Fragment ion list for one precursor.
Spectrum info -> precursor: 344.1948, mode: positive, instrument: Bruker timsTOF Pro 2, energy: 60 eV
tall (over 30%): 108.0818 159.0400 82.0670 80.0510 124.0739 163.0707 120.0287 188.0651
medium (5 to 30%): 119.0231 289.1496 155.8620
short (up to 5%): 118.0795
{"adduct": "[M+H]+", "formula": "C17H24F3N3O", "name": "N-({1-methyl-2-[4-(trifluoromethyl)phenyl]piperidin-3-yl}methyl)-2-(methylamino)acetamide", "smiles": "C1(c2ccc(C(F)(F)F)cc2)C(CNC(=O)CNC)CCCN1C"}
